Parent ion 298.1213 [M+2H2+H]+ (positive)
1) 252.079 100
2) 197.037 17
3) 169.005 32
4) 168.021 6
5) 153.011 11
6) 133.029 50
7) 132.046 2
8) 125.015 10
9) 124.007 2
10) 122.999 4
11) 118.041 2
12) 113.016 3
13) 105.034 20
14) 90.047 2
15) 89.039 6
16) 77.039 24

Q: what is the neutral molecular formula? C13H15N3O3S
What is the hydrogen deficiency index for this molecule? 8
Substructure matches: amide; morpholine; thiophene
Deduced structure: C1CN(C(=O)c2sccc2CC)C(c2ncon2)CO1
MS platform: Bruker timsTOF Pro 2
CE: stepped 20/40/60 eV
CCS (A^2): 244.6
